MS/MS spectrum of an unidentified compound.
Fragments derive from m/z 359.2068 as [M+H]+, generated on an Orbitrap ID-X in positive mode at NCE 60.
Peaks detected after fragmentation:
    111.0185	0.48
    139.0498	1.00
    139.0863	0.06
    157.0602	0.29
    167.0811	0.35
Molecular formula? C19H26N4O3. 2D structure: CCOc1nn(CC)cc1C(=O)N1CCN(c2ccccc2OC)CC1.
